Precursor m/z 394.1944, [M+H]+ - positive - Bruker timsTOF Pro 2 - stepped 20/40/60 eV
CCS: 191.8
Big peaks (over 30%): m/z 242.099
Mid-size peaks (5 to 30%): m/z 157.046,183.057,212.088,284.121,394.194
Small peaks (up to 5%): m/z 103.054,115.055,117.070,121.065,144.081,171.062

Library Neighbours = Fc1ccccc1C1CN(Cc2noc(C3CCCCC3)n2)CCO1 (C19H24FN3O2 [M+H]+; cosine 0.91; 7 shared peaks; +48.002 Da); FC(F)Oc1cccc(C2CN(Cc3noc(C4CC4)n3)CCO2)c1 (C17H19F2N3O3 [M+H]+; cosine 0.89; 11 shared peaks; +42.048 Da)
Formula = C20H25F2N3O3
Precursor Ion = C20H26F2N3O3+
Fragments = 284.121 C13H16F2N3O2+; 242.099 C12H14F2NO2+; 212.088 C11H12F2NO+; 157.046 C8H7F2O+; 103.054 C8H7+
Smiles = FC(F)Oc1cccc(C2CN(Cc3noc(C4CCCCC4)n3)CCO2)c1
Name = 4-[(5-cyclohexyl-1,2,4-oxadiazol-3-yl)methyl]-2-[3-(difluoromethoxy)phenyl]morpholine
